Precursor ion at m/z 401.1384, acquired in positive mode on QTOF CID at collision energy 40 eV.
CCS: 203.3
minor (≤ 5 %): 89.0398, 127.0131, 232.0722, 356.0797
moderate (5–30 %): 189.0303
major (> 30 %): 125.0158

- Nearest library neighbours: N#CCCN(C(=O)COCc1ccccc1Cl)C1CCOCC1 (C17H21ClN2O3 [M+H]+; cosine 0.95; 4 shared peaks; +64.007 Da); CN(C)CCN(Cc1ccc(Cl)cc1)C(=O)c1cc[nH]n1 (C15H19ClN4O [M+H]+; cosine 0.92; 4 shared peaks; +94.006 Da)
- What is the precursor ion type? [M+H]+
- Formulas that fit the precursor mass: C15H18F2N6O5 (+1.1 ppm), C13H20F4N6O2S (+1.7 ppm), C20H21ClN4O3 (+2.3 ppm), C17H22ClF5N2O (-7.4 ppm), C14H26Cl2N4O5 (+7.7 ppm); 162 CHNOPSFCl formulas within 10 ppm
- Deduce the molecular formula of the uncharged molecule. C20H21ClN4O3
- The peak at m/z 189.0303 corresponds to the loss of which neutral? C11H17ClN2
- Top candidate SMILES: CN(C)CCN(Cc1ccc(Cl)cc1)C(=O)c1ccc2[nH]c(=O)c(=O)[nH]c2c1
